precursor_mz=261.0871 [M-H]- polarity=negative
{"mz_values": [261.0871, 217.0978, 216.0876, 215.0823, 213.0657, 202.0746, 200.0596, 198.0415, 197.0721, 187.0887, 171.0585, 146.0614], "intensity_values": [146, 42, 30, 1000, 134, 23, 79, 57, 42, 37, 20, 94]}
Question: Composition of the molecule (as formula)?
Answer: C13H14N2O4
Question: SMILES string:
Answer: C1Cc2cc(C(=O)N(C)CC(=O)O)ccc2NC1=O
Question: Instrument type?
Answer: Bruker timsTOF Pro 2
Question: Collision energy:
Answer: stepped 20/40/60 eV
Question: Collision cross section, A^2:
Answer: 173.5
